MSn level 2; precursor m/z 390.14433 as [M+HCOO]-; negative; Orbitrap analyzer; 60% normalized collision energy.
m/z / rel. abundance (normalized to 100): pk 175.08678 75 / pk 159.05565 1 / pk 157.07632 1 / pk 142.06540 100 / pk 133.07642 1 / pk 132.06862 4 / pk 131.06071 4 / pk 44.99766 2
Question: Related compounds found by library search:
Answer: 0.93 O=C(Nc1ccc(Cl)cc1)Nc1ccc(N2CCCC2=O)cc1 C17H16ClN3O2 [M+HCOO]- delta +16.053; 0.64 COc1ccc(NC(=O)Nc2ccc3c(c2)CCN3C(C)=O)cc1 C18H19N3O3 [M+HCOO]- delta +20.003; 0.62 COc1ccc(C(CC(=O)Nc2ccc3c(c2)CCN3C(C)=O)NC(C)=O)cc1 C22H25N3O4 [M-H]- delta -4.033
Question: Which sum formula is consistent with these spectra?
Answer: C21H19N3O2
Question: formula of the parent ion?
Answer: C22H20N3O4-
Question: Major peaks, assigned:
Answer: 175.08678 C10H11N2O-, 142.06540 C10H8N-, 132.06862 C8H8N2-, 131.06071 C8H7N2-
Question: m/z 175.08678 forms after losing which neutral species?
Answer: C12H9NO3
Question: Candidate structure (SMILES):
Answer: CC(=O)N1CCc2cc(NC(=O)Nc3cccc4ccccc34)ccc21
